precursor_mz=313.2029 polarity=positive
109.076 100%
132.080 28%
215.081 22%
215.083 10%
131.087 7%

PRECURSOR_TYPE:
[M+H]+
Exact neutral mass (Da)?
312.1950
Formula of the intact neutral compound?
C18H24N4O
Deduced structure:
c1cc(CNC(=O)N(C)C(C)c2cnn(C)c2)cc2c1CCC2
MS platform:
Bruker timsTOF Pro 2
Energy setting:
40 eV
CCS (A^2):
179.1
